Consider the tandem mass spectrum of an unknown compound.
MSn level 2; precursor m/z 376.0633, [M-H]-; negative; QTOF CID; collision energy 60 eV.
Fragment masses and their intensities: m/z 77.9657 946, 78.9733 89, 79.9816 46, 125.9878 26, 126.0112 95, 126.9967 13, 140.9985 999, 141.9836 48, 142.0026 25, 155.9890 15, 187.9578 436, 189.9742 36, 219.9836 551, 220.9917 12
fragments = 219.9836 C7H7ClNO3S-, 187.9578 C6H3ClNO2S-, 79.9816 H2NO2S-, 78.9733 HNO2S-, 77.9657 NO2S-
formula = C15H20ClNO6S
smiles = COc1cc(Cl)ccc1S(=O)(=O)NCC(C(=O)O)C1CCOCC1
